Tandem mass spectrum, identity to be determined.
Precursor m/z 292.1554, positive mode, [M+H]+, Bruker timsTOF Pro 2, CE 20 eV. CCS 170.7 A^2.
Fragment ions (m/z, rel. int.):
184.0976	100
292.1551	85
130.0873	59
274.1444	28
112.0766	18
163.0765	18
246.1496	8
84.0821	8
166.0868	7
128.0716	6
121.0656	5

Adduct [M+H]+ -> M = 292.1554 - 1.0073 = 291.1481 Da
The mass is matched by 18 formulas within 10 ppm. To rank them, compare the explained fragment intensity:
C9H21N7O2S +1.3 ppm, 100%
C16H21NO4 +3.7 ppm, 100%
C9H18FN7O3 +9.0 ppm, 100%
C10H22N5O3P +7.2 ppm, 93%
Equal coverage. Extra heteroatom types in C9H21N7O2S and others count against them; C16H21NO4 stands (+3.7 ppm, RDBE 7).
Top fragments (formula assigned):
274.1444 C16H20NO3+, loss of water (H2O)
184.0976 C9H14NO3+, loss of C7H8O
163.0765 C10H11O2+, loss of C6H11NO2
130.0873 C6H12NO2+, loss of C10H10O2
112.0766 C6H10NO+, loss of C10H12O3
So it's Cc1cccc(OCCC(=O)N2CCCC(C(=O)O)C2)c1, which fits C16H21NO4.
